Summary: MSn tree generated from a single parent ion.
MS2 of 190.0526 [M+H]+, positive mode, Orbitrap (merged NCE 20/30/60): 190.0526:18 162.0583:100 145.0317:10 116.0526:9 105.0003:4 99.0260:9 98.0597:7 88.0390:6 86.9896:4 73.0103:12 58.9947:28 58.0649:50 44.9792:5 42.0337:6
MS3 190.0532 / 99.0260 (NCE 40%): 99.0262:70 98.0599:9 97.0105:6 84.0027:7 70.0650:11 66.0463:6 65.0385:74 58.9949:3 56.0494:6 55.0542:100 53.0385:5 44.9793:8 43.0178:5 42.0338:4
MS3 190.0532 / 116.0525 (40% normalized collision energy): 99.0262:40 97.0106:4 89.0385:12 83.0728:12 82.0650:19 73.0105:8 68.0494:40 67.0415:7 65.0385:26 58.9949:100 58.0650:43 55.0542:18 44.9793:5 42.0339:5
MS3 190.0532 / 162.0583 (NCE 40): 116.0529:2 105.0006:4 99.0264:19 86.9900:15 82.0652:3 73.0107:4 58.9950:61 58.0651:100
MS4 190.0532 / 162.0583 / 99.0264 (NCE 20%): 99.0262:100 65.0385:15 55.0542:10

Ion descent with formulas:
C7H12NO3S+, minus C2H5NO3 gives C5H7S+
C7H12NO3S+, minus C2H2O3 gives C5H10NS+
C7H12NO3S+, minus CO gives C6H12NO2S+, minus CH5NO2 gives C5H7S+
Provide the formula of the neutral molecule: C7H11NO3S
Proposed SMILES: CC1(C)SCC(C(=O)O)NC1=O
